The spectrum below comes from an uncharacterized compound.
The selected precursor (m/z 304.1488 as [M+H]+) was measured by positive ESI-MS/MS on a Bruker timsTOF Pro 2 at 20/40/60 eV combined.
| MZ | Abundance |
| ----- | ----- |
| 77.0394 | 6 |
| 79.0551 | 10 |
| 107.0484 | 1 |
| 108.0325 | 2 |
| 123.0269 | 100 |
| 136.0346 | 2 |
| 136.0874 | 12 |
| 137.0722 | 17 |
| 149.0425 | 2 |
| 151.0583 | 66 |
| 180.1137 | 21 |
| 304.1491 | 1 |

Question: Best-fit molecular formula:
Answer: C16H21N3OS
Question: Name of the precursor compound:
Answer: N-{2-[(4-methylphenyl)sulfanyl]ethyl}-3-propyl-1H-pyrazole-5-carboxamide
Question: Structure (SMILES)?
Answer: CCCc1cc(C(=O)NCCSc2ccc(C)cc2)[nH]n1
